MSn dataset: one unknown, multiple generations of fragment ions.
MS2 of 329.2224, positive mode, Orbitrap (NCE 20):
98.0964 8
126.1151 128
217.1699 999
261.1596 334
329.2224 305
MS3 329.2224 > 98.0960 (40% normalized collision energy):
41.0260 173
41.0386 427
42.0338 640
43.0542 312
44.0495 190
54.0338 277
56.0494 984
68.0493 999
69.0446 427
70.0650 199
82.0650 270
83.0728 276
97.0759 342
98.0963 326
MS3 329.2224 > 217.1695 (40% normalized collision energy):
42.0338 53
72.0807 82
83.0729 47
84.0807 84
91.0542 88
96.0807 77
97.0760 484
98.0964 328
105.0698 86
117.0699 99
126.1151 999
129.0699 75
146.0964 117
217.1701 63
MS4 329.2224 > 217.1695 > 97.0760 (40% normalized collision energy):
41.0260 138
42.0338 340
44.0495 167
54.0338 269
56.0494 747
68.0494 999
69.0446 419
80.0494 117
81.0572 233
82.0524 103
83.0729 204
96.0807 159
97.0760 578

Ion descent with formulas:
C20H29N2O2+ -(C14H17NO2)-> C6H12N+
C20H29N2O2+ -(C6H8O2)-> C14H21N2+ -(C9H12)-> C5H9N2+
Question: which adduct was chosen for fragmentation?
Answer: [M+H]+
Question: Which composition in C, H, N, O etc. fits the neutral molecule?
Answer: C20H28N2O2
Question: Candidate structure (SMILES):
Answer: O=C(OC1CCCC1)N1CCN(C2CC2)CC1Cc1ccccc1
Question: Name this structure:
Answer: cyclopentyl 2-benzyl-4-cyclopropylpiperazine-1-carboxylate
